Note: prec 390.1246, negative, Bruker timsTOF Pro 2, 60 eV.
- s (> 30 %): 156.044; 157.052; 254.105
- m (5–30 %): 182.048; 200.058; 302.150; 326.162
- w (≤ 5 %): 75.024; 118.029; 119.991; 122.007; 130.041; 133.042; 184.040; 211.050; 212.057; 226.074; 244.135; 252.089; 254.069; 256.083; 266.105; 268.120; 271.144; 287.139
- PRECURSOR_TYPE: [M-H]-
- Uncharged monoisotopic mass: 391.1314
- What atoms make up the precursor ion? C17H20N5O4S-
- Which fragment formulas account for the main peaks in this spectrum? 254.105 C13H12N5O-; 182.048 C9H4N5-; 157.052 C8H5N4-
- What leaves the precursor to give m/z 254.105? C4H8O3S
- What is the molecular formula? C17H21N5O4S
- What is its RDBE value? 10
- Substructure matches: amide, aniline nitrogen, sulfonamide, benzene ring
- Tentative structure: CC1(C)CC(NC(=O)c2ccc3c(c2)S(=O)(=O)Nc2ncnn2-3)C(C)(C)O1
